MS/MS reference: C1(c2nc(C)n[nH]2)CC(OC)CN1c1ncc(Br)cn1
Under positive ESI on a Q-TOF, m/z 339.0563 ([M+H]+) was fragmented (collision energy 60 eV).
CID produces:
78.034	8	C5H4N+
84.056	4	C3H6N3+
92.037	9	C5H4N2+
93.045	4	C5H5N2+
118.053	7	C7H6N2+
119.049	43
134.073	26	C7H8N3+
145.065	7
156.941	26	C4H2BrN2+
173.967	5	C4H5BrN3+
185.967	11	C5H5BrN3+
196.971	9	C7H6BrN2+
197.967	100	C6H5BrN3+
199.982	5	C6H7BrN3+
223.983	41	C8H7BrN3+
229.993	4	C7H9BrN3O+
